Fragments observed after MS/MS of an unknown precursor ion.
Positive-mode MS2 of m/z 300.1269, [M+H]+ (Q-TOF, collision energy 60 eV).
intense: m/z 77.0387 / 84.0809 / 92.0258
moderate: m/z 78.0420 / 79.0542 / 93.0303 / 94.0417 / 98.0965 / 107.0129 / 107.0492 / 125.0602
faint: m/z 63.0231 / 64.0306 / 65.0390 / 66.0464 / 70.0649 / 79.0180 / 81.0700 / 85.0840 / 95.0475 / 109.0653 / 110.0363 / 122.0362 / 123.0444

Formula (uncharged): C14H21NO4S. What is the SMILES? COc1ccc(OC)c(S(=O)(=O)N2CCCCC2C)c1.
